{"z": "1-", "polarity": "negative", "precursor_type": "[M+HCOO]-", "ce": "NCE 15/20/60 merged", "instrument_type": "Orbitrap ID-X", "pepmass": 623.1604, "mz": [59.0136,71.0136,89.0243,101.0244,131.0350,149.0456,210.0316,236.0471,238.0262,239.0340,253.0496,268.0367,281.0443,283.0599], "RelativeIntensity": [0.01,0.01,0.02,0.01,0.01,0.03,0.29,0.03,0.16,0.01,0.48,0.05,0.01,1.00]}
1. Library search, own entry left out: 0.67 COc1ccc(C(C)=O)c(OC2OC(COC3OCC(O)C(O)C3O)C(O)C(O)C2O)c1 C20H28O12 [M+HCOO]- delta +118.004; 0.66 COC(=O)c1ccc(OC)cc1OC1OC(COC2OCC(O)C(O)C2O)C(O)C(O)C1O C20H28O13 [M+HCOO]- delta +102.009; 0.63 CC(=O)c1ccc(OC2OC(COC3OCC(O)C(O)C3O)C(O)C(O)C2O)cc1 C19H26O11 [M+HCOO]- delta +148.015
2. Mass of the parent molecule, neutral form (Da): 578.1636
3. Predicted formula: C27H30O14
4. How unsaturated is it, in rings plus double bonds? 13
5. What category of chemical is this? Anthraquinones
6. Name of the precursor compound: damnacanthol-3-O-beta-primeveroside
7. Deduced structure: COc1c(CO)c(OC2OC(COC3OCC(O)C(O)C3O)C(O)C(O)C2O)cc2c1C(=O)c1ccccc1C2=O
